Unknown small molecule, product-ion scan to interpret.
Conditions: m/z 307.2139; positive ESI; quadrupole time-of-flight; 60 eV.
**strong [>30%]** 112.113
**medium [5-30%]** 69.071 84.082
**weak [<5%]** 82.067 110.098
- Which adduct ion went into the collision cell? [M+H]+
- Which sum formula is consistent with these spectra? C16H26N4O2
- Write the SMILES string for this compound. C1CCCCN1CCn1cc(C(=O)NC2CCC(O)C2)cn1
